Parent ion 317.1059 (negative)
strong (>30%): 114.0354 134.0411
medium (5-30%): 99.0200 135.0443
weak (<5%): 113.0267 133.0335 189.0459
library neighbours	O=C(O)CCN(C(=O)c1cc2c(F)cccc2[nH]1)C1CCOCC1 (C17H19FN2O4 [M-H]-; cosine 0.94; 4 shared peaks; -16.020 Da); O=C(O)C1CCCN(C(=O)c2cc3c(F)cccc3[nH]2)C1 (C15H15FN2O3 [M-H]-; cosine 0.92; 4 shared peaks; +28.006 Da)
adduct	[M-H]-
formula	C15H15FN4O3
smiles	c12cc(C(=O)NCCCN3C(=O)CNC3=O)[nH]c1cccc2F
instrument	Bruker timsTOF Pro 2
collision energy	60 eV
ccs	169.6
